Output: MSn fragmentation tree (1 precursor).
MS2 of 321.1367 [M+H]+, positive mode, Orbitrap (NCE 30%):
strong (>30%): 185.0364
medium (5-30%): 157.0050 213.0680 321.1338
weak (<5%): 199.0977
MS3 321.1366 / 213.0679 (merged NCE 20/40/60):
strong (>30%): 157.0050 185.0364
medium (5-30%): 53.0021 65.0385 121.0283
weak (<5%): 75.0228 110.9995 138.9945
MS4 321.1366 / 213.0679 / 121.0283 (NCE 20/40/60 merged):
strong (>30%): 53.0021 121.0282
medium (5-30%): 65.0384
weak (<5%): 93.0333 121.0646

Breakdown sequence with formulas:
C17H22ClN2O2+, minus C6H8N2 gives C11H14ClO2+
FORMULA	C17H21ClN2O2
SMILES	CCOc1cc(CNCc2ccccn2)cc(Cl)c1OCC
NAME	N-(3-chloro-4,5-diethoxybenzyl)-N-(2-pyridinylmethyl)amine
